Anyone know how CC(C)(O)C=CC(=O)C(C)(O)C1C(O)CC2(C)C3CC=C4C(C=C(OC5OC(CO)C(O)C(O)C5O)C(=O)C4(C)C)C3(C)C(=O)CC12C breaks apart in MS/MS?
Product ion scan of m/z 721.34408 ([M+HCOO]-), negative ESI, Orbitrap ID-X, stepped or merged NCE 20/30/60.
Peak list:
59.01347(646);
85.02925(240);
111.08128(272);
137.06058(431);
153.09178(296);
187.07573(343);
201.09137(999);
321.18500(249);
341.17343(410);
411.21771(272);
495.27332(244);
675.33714(782)
